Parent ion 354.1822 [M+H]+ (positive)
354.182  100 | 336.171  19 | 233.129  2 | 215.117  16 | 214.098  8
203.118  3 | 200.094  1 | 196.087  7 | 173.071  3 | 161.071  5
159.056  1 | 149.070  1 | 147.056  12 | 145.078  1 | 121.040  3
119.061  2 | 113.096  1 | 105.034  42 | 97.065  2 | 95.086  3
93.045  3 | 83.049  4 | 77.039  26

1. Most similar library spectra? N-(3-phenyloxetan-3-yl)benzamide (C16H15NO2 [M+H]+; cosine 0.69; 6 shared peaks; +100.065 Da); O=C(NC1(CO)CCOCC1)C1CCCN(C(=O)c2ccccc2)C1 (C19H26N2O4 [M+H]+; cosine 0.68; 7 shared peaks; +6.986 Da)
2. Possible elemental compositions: C20H23N3O3 (+2.8 ppm), C12H24F5N3O3 (+3.2 ppm), C16H29ClFNO4 (-5.6 ppm); 45 CHNOPSFCl formulas within 10 ppm
3. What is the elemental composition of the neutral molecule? C20H23N3O3
4. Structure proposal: O=C(Nc1ccc(NC(=O)C(C)C2CCOCC2)cn1)c1ccccc1
5. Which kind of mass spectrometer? Bruker timsTOF Pro 2
6. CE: stepped 20/40/60 eV
7. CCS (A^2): 197.7
